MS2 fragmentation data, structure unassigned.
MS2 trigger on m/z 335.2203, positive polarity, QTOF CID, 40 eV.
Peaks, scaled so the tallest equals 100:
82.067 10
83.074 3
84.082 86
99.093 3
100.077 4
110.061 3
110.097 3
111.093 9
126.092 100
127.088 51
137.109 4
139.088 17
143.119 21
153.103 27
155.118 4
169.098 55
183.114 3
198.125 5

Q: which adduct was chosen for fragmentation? [M+H]+. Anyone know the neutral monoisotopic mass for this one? 334.2117. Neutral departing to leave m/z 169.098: C8H14N4. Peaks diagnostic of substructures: 84.082 = tetrahydropyridinium (piperidine type). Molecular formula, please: C16H26N6O2. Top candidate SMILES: CC(=O)NC1CCCN(C(=O)Cn2nnnc2C2CCCCC2)C1. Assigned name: N-{1-[2-(5-cyclohexyl-1H-1,2,3,4-tetrazol-1-yl)acetyl]piperidin-3-yl}acetamide.
